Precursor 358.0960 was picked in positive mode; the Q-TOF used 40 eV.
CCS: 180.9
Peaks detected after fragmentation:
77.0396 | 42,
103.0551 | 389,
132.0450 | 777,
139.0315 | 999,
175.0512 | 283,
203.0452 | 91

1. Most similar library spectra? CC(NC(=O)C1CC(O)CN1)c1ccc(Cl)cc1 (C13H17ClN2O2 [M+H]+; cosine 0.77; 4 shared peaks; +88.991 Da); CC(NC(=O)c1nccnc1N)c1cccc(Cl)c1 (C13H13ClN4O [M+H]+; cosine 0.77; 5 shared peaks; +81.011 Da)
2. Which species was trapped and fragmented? [M+H]+
3. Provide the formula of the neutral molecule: C18H16ClN3O3
4. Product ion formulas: 203.0452 C10H7N2O3+, 139.0315 C8H8Cl+, 132.0450 C8H6NO+, 103.0551 C8H7+, 77.0396 C6H5+
5. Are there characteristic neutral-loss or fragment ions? 77.0396 = phenyl
6. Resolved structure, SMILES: CC(NC(=O)Cn1c(=O)[nH]c(=O)c2ccccc21)c1ccccc1Cl
